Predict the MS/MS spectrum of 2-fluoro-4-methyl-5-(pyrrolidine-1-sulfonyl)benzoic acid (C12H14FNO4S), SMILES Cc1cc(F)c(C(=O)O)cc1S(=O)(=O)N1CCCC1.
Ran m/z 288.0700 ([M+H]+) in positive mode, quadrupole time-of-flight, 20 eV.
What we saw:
|m/z|Relative intensity|Ion|
|---:|---:|---:|
|70.0655|51|C4H8N+|
|125.0396|4|C7H6FO+|
|153.0349|28|C8H6FO2+|
|181.0405|7||
|216.9969|36|C8H6FO4S+|
|246.0232|3|C9H9FNO4S+|
|288.0705|100|C12H15FNO4S+|
CCS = 160.0
